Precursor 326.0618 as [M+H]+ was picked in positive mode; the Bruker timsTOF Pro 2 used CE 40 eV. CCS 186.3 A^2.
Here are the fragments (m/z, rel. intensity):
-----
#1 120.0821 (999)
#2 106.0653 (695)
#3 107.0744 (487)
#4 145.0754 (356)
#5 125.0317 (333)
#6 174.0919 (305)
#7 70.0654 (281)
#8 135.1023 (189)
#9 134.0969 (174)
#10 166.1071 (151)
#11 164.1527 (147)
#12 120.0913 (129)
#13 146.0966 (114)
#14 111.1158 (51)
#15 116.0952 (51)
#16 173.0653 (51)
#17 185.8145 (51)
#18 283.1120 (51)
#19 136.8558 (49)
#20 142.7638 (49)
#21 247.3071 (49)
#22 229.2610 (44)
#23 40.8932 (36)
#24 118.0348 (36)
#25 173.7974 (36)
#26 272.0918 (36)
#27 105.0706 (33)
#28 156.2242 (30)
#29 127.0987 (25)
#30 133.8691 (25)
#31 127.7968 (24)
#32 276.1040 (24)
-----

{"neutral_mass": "325.0539", "precursor_ion": "C15H17ClNO3S+", "fragments": "120.0821 C8H10N+, 107.0744 C7H9N+, 106.0653 C7H8N+", "formula": "C15H16ClNO3S", "groups": "methoxy; aniline nitrogen; sulfonamide; benzene ring; aryl chloride", "smiles": "Clc1ccc(S(=O)(=O)Nc2ccc(C)cc2C)cc1OC"}
